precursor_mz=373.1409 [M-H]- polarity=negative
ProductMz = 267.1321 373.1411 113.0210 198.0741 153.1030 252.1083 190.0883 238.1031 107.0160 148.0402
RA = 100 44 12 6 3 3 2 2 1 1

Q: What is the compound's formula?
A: C17H24F2N2O3S
Q: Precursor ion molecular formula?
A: C17H23F2N2O3S-
Q: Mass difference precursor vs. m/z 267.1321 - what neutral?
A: C3H6O2S
Q: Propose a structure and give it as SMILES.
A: CCCS(=O)(=O)N1CCCC(C(=O)NC(C)c2ccc(F)c(F)c2)C1
Q: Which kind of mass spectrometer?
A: Bruker timsTOF Pro 2
Q: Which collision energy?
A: 20/40/60 eV combined
Q: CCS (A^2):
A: 182.4
